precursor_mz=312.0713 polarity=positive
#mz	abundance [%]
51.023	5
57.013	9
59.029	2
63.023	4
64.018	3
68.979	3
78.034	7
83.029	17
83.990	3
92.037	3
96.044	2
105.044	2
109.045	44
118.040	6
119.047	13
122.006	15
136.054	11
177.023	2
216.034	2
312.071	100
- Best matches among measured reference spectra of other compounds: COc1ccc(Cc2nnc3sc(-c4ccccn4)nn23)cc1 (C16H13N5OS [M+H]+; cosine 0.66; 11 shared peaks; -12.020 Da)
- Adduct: [M+H]+
- Formulas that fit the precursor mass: C15H10FN5S (-0.2 ppm), C11H15F2NO5S (+0.4 ppm), C13H12F2N3O2P (+1.6 ppm), C17H11ClFN3 (+4.7 ppm), C12H16F3NOS2 (+4.8 ppm); 28 CHNOPSFCl formulas within 5 ppm
- What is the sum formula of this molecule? C15H10FN5S
- MS2 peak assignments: 109.045 C7H6F+; 78.034 C5H4N+; 63.023 C5H3+
- Substructure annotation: benzene ring, pyridine, aryl fluoride
- Which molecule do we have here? 3-(2-fluorobenzyl)-6-(3-pyridinyl)[1,2,4]triazolo[3,4-b][1,3,4]thiadiazole
- Structure, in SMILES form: n12nc(-c3cccnc3)sc1nnc2Cc1ccccc1F
- Instrument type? Orbitrap ID-X, MSn scans merged into one pseudo-MS2
- CE: stepped or merged NCE 20/40/45/60
